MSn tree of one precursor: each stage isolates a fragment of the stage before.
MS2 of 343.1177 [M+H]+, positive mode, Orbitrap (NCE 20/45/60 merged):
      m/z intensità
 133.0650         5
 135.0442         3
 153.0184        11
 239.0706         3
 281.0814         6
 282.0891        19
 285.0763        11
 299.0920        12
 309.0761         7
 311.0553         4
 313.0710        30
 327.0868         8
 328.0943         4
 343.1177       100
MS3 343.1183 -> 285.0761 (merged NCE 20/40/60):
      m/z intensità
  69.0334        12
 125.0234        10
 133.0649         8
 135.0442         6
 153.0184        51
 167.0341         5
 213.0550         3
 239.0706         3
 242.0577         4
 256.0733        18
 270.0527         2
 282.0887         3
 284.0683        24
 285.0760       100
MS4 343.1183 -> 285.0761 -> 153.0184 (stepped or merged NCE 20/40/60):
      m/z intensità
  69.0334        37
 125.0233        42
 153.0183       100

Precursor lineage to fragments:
C19H19O6+ -(C3H6O)-> C16H13O5+
1. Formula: C19H18O6
2. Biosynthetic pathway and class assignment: Shikimates and Phenylpropanoids; Flavonoids; Flavones
3. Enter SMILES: COc1ccc(-c2cc(=O)c3c(OC)c(OC)c(OC)cc3o2)cc1
4. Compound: Scutellarein tetramethyl ether
5. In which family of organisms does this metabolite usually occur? Lamiaceae
